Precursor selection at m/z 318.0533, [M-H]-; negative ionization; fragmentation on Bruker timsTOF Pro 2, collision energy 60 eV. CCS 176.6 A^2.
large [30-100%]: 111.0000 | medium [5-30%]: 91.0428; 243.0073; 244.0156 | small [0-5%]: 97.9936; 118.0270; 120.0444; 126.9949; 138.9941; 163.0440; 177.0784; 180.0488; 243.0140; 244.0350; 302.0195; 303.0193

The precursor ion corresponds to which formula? C16H13ClNO4-
Give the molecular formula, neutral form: C16H14ClNO4
How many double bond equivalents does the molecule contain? 10
Substructures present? ester; amide; methoxy; benzene ring; aryl chloride
Structure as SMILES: COC(=O)c1ccc(NC(=O)c2cc(Cl)ccc2OC)cc1
Identify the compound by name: methyl 4-(5-chloro-2-methoxybenzamido)benzoate
